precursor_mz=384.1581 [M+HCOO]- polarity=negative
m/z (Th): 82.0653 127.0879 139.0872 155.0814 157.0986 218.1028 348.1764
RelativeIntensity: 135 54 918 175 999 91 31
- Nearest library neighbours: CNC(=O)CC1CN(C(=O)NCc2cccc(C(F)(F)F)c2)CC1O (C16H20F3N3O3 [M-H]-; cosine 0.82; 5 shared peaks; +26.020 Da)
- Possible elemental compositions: C16H22FN3O4 (+1.4 ppm), C15H27ClFNO4 (-4.0 ppm), C17H23F2N3S (+5.4 ppm); 42 CHNOPSFCl formulas within 10 ppm
- What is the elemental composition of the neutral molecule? C16H22FN3O4
- Formula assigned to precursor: C17H23FN3O6-
- Identify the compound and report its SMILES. CNC(=O)CC1CN(C(=O)NCc2c(F)cccc2OC)CC1O
- MS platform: Bruker timsTOF Pro 2
- Energy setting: 40 eV
- CCS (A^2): 199.1
